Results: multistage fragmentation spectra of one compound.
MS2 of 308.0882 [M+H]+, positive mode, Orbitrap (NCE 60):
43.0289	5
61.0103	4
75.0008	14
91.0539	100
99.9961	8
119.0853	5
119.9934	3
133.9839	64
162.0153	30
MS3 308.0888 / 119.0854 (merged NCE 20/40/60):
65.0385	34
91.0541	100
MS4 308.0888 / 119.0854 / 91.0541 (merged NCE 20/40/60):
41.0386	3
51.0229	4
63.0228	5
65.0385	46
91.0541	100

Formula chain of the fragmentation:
C14H18N3OS2+, minus C5H7N3OS2 gives C9H11+, minus C2H4 gives C7H7+
Question: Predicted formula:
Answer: C14H17N3OS2
Question: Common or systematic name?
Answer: N-[5-(ethylsulfanyl)-1,3,4-thiadiazol-2-yl]-2-phenylbutanamide
Question: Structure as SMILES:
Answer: CCSc1nnc(NC(=O)C(CC)c2ccccc2)s1
